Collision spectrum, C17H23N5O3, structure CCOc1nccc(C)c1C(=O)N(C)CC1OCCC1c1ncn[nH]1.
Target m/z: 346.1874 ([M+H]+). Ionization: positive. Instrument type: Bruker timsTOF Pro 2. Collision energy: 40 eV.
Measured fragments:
Abundant (30-100%):
136.0401 164.0711
Less abundant (5-30%):
152.0825
Low abundance (0-5%):
80.0506 180.1135
Collision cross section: 180.5
